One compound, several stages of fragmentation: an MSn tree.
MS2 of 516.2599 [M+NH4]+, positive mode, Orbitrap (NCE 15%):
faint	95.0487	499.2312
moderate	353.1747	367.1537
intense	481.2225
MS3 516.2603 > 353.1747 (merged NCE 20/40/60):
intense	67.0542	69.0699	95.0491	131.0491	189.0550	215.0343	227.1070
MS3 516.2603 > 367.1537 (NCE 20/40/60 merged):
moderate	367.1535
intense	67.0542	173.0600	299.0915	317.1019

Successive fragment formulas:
C28H38NO8+ -(C6H13NO4)-> C22H25O4+
C28H38NO8+ -(C6H15NO3)-> C22H23O5+
1. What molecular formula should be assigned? C28H34O8
2. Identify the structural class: Organoheterocyclic compounds / Dihydrofurans
3. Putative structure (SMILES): CC=CC=CC(O)=C1C(=O)C2(C)C(=O)C(C)(O)C1C(C1(C)OC(=O)C(C)=C1O)C2C(=O)CCC=CC
4. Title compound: Dihydrotrichotetronine
